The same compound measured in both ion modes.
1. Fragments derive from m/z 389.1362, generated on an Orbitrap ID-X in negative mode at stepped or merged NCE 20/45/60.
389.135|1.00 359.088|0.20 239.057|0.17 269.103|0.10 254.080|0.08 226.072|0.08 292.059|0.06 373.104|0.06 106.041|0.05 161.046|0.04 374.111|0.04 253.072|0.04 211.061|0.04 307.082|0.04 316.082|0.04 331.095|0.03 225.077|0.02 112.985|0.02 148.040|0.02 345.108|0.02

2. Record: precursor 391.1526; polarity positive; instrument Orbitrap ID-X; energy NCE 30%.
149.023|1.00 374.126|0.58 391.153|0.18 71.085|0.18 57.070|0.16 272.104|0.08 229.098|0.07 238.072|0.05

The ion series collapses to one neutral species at 390.1435 from 389.1362 as [M-H]-, 390.1453 from 391.1526 as [M+H]+.
1. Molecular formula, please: C20H18N6O3
2. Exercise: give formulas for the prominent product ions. from the [M-H]- precursor, 374.111 C19H14N6O3-, 373.104 C19H13N6O3-, 359.088 C18H11N6O3-, 269.103 C14H13N4O2-, 106.041 C5H4N3-
3. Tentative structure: COc1ccc(-c2cc3nccn3c(Nc3ncccc3C(N)=O)n2)cc1OC
4. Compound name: BAY 61-3606
